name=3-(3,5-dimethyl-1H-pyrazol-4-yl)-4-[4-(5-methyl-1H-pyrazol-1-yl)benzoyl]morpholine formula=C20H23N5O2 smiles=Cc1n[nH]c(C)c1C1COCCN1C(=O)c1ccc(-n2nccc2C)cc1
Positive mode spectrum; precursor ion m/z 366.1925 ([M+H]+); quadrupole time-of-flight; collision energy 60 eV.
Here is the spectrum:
Strong, 30-100% | 116.0501 [C8H6N+] 130.0658 [C9H8N+] 157.0765 [C10H9N2+] 185.0714 [C11H9N2O+]
Medium, 5-30% | 142.0533 [C9H6N2+] 155.0611 [C10H7N2+] 156.0686 [C10H8N2+]
Ion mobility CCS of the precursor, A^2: 184.7
